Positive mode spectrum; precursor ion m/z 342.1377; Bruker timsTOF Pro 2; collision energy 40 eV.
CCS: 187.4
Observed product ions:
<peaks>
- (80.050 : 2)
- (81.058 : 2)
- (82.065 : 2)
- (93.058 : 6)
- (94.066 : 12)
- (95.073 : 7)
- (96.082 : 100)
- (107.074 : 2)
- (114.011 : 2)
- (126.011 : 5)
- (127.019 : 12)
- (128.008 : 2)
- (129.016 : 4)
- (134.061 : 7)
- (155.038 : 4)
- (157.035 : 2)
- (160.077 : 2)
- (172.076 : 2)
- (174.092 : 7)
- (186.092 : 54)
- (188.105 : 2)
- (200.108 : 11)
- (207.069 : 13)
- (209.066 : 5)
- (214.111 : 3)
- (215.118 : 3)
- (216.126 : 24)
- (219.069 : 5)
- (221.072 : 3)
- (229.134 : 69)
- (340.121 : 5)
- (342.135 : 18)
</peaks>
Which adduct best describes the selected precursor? [M+H]+
Suggest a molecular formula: C19H20ClN3O
Q: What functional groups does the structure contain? tertiary amine; benzene ring; pyridine; piperidine; aryl chloride
Any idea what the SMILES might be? Cc1cccc2nc(C3CCN(Cc4ncccc4Cl)CC3)oc12
Identify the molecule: 2-{1-[(3-chloropyridin-2-yl)methyl]piperidin-4-yl}-7-methyl-1,3-benzoxazole
